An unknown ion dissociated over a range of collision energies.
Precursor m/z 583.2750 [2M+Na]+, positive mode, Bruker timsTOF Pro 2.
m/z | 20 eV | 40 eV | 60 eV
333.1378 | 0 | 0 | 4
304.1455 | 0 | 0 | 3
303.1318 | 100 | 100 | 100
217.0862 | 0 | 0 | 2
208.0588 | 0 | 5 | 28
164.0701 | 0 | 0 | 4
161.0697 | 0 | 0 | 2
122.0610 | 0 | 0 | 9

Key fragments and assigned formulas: 303.1318 C14H20N2NaO4+; 208.0588 C8H11NNaO4+
Give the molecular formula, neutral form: C14H20N2O4
Which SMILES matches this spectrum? Cc1ccc(C(=O)NCC2(C(=O)O)CCOCC2)n1C
